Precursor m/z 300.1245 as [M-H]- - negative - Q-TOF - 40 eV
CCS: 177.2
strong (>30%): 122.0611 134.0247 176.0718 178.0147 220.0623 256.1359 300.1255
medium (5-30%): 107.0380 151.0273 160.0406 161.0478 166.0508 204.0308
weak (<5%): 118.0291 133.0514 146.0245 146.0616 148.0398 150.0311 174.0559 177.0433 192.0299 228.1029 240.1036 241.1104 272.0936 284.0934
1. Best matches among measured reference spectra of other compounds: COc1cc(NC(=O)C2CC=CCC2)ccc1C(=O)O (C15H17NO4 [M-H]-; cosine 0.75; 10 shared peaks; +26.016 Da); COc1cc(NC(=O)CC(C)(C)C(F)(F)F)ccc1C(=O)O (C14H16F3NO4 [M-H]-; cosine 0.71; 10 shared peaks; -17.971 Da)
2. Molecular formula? C17H19NO4
3. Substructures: carboxylic acid, amide, methoxy, benzene ring
4. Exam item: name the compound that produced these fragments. rac-4-[(1R,2R,4R)-bicyclo[2.2.2]oct-5-ene-2-amido]-2-methoxybenzoic acid
5. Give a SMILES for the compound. COc1cc(NC(=O)C2CC3C=CC2CC3)ccc1C(=O)O
